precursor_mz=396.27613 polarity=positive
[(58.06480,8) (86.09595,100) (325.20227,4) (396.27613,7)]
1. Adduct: [M+H]+
2. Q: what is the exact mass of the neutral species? 395.2685
3. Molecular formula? C23H33N5O
4. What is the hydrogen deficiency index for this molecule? 10
5. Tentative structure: Cc1nc2cc(NC(=O)C(CC(C)C)n3cccc3)ccc2n1CCCN(C)C
6. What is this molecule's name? N-{1-[3-(dimethylamino)propyl]-2-methyl-1H-benzimidazol-5-yl}-4-methyl-2-(1H-pyrrol-1-yl)pentanamide
7. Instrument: Orbitrap ID-X
8. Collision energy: NCE 30%
